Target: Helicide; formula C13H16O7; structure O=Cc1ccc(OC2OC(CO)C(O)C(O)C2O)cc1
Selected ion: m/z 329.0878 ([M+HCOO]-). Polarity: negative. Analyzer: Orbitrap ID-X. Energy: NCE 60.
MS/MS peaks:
(44.9978, 5) CHO2-
(121.0291, 100) C7H5O2-
